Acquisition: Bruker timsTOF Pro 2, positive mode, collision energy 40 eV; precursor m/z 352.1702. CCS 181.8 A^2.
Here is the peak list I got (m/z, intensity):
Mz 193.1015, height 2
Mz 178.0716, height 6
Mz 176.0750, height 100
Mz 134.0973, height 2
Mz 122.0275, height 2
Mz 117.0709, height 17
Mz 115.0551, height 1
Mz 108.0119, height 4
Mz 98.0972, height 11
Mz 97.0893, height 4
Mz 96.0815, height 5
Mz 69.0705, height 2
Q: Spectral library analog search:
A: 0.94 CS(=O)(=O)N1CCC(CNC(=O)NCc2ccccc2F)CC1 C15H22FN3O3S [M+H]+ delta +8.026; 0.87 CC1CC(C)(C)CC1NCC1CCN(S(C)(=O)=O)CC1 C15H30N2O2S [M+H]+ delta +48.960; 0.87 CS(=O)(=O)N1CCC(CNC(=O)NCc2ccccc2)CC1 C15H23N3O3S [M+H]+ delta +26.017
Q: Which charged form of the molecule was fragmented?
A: [M+H]+
Q: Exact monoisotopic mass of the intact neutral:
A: 351.1617
Q: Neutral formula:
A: C17H25N3O3S
Q: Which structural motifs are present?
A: sulfonamide, urea, benzene ring, piperidine
Q: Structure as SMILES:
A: CS(=O)(=O)N1CCC(CNC(=O)NC2Cc3ccccc3C2)CC1
